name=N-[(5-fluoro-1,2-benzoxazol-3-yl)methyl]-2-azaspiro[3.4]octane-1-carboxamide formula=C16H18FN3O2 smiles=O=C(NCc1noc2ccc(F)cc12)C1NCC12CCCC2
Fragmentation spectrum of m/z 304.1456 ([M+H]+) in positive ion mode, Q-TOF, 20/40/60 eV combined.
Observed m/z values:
{"peaks": [[77.0398, 19], [79.0554, 25], [109.0660, 49], [110.0972, 100, "C7H12N+"], [150.0357, 12, "C8H5FNO+"], [275.1201, 27, "C15H16FN2O2+"], [304.1460, 96, "C16H19FN3O2+"]]}
